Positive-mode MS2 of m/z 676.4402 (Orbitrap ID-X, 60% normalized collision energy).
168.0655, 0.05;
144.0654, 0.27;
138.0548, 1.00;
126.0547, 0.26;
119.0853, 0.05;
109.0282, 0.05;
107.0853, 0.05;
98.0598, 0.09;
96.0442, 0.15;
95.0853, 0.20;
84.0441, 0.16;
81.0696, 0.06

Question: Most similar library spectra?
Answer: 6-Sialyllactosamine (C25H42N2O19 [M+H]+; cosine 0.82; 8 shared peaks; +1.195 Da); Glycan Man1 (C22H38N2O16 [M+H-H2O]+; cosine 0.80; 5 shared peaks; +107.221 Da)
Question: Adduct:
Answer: [M+H]+
Question: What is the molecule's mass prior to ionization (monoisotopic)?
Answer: 675.4346
Question: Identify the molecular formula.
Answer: C38H61NO9
Question: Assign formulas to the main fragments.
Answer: 144.0654 C6H10NO3+, 138.0548 C7H8NO2+, 126.0547 C6H8NO2+
Question: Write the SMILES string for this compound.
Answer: CC(=O)NC1C(OC2CCC3(C)C(CCC4(C)C3CC=C3C5CC(C)(C)CCC5(C(=O)O)C(O)CC34C)C2(C)C)OC(CO)C(O)C1O
Question: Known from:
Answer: Tetrapleura tetraptera
